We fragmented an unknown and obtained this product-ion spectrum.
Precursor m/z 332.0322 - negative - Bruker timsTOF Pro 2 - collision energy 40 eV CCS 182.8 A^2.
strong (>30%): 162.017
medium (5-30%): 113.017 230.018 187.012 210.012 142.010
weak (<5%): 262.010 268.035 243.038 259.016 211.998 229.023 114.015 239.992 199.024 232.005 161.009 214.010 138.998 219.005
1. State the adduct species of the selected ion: [M-H]-
2. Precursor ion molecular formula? C12H9F3N3O3S-
3. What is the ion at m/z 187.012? C7H2F3N2O-
4. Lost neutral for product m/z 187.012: C5H7NO2S
5. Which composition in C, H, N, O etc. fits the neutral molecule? C12H10F3N3O3S
6. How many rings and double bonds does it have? 8
7. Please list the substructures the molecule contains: amide, alcohol, pyridine, thiazole, trifluoromethyl
8. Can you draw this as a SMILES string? C(=O)(Nc1nc(CCO)cs1)c1c[nH]c(=O)c(C(F)(F)F)c1
9. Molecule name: N-[4-(2-hydroxyethyl)-1,3-thiazol-2-yl]-6-oxo-5-(trifluoromethyl)-1,6-dihydropyridine-3-carboxamide
